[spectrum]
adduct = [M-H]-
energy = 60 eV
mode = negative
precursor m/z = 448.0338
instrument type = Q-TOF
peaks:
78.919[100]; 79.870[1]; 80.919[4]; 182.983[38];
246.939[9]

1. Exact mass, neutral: 449.0409
2. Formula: C19H20BrN3O3S
3. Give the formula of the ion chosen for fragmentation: C19H19BrN3O3S-
4. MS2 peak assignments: 182.983 C8H8Br-, 78.919 Br-
5. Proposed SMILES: Cc1cc(S(=O)(=O)Nc2c(C)n(C)n(-c3ccccc3)c2=O)c(C)cc1Br
6. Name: 4-bromo-N-(1,5-dimethyl-3-oxo-2-phenyl-2,3-dihydro-1H-pyrazol-4-yl)-2,5-dimethylbenzene-1-sulfonamide
